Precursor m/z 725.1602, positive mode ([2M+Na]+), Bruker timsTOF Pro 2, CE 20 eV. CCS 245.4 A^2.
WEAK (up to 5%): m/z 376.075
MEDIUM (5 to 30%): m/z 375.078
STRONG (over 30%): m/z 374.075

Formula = C16H15F2N3O2S
